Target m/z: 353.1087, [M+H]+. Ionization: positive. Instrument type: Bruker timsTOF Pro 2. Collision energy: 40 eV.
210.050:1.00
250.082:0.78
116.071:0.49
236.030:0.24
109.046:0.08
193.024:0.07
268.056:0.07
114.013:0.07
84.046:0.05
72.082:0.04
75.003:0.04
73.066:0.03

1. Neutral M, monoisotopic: 352.1005
2. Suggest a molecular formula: C15H17FN4O3S
3. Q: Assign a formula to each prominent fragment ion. 250.082 C12H13FN3S+, 236.030 C10H7FN3OS+, 210.050 C9H9FN3S+, 193.024 C9H6FN2S+, 116.071 C5H10NO2+, 109.046 C7H6F+, 84.046 C4H6NO+, 72.082 C4H10N+
4. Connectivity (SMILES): COC(=O)NC(C)(C)C(=O)Nc1nnc(Cc2cccc(F)c2)s1
